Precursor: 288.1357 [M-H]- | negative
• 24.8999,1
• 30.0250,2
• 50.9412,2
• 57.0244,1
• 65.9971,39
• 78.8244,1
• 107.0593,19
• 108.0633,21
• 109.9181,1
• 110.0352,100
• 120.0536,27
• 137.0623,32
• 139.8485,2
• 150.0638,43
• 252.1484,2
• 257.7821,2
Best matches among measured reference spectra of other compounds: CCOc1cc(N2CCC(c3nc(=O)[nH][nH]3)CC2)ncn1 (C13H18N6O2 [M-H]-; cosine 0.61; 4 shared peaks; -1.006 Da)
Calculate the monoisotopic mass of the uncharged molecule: 289.1426
Formulas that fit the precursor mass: C15H19N3O3 (+1.2 ppm), C12H23ClF3NO (+3.3 ppm), C11H23F3NO2P (+3.9 ppm), C9H20N7O2P (+4.7 ppm); 19 CHNOPSFCl formulas within 10 ppm
State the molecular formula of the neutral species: C15H19N3O3
Lost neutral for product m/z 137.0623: C7H9N3O
Assigned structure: O=C(NC1C2CCC(C2)C1C(=O)O)c1cnn(C2CC2)c1
Which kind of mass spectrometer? Bruker timsTOF Pro 2
Collision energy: 60 eV
Collision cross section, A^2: 175.5
